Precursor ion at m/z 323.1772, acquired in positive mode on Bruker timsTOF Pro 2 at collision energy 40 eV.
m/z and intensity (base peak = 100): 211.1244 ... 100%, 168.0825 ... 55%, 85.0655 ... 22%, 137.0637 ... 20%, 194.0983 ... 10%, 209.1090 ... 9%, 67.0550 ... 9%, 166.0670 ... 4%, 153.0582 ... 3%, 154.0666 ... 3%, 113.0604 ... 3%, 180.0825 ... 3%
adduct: [M+H]+
fragments: 211.1244 C11H16FN2O+, 168.0825 C9H11FNO+, 85.0655 C5H9O+
formula: C17H23FN2O3
groups: amide, methoxy, aniline nitrogen, benzene ring, piperazine, aryl fluoride
smiles: COc1cc(N2CCN(C(=O)C3CCCOC3)CC2)ccc1F
